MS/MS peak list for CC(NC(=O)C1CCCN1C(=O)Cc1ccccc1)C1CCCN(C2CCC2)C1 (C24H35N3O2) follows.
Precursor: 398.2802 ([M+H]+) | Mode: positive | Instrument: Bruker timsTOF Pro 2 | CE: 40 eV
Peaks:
70.066 25 C4H8N+
98.097 25 C6H12N+
166.160 34 C11H20N+
183.186 8 C11H23N2+
188.108 48 C12H14NO+
280.239 22 C16H30N3O+
344.234 10 C20H30N3O2+
398.281 100 C24H36N3O2+
Ion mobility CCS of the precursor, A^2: 190.8
